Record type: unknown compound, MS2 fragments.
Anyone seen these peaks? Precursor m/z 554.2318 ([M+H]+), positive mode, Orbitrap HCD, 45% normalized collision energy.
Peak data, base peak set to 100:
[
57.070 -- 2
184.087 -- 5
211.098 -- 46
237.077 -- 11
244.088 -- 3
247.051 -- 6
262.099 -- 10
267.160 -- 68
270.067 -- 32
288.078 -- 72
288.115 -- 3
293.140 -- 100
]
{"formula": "C30H28FN7O3", "name": "Rebastinib", "smiles": "CNC(=O)c1cc(Oc2ccc(NC(=O)Nc3cc(C(C)(C)C)nn3-c3ccc4ncccc4c3)c(F)c2)ccn1"}
